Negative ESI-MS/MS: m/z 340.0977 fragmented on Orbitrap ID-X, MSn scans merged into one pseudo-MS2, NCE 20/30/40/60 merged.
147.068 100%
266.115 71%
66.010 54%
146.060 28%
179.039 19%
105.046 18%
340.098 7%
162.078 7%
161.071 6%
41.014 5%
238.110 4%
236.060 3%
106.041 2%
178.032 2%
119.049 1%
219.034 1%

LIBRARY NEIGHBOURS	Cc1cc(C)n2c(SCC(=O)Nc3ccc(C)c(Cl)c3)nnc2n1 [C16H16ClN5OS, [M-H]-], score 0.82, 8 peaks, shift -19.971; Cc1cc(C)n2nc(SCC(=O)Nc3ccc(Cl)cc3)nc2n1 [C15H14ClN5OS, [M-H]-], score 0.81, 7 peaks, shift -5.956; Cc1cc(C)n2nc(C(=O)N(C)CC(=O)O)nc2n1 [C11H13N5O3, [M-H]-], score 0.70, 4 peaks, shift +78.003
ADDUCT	[M-H]-
FORMULA	C15H15N7OS
FRAGMENTS	179.039 C7H7N4S-, 147.068 C7H7N4-, 146.060 C7H6N4-
SMILES	Cc1cc(C)n2nc(SCC(=O)NN=Cc3cccnc3)nc2n1
